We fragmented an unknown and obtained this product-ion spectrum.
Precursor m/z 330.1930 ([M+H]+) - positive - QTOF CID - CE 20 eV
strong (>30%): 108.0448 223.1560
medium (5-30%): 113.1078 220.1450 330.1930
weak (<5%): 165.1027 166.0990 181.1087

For [M+H]+ the neutral molecule weighs 330.1930 - 1.0073 = 329.1857.
Accurate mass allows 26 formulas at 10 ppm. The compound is C17H23N5O2 (+1.7 ppm, 9 rings plus double bonds).
Fragment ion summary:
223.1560 C11H19N4O+, loss of C6H5NO
220.1450 C12H18N3O+, loss of C5H6N2O
113.1078 C6H13N2+, loss of C11H11N3O2
108.0448 C6H6NO+, loss of C11H18N4O
Record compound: 1-[(5-cyclopropyl-1,2,4-oxadiazol-3-yl)methyl]-4-(2-methyl-1H-pyrrole-3-carbonyl)-1,4-diazepane [C17H23N5O2] Cc1[nH]ccc1C(=O)N1CCCN(Cc2noc(C3CC3)n2)CC1
